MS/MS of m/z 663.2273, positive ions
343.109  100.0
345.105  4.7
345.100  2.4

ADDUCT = [2M+Na]+
FORMULA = C16H20N2O3S
PRECURSOR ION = C32H40N4NaO6S2+
FRAGMENTS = 343.109 C16H20N2NaO3S+
INSTRUMENT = Bruker timsTOF Pro 2
COLLISION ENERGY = 40 eV
CCS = 259.3
